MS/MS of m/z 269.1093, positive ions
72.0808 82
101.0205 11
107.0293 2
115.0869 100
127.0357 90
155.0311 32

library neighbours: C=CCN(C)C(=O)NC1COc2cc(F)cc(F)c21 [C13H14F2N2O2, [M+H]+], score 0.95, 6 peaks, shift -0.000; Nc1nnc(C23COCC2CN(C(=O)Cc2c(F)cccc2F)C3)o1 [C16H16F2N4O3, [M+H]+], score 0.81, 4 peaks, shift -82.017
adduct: [M+H]+
candidate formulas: C13H14F2N2O2 (-1.2 ppm), C8H12N8O3 (-4.5 ppm), C12H19ClF2O2 (-8.0 ppm), C11H22ClO3P (+9.4 ppm); 24 CHNOPSFCl formulas within 10 ppm
formula: C13H14F2N2O2
precursor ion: C13H15F2N2O2+
fragments: 155.0311 C8H5F2O+; 127.0357 C7H5F2+; 115.0869 C5H11N2O+; 101.0205 C5H3F2+; 72.0808 C4H10N+
name: 1-(4,6-difluoro-2,3-dihydro-1-benzofuran-3-yl)-3-(2-methylprop-2-en-1-yl)urea
smiles: C=C(C)CNC(=O)NC1COc2cc(F)cc(F)c21
instrument: Bruker timsTOF Pro 2
collision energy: stepped 20/40/60 eV
ccs: 155.4
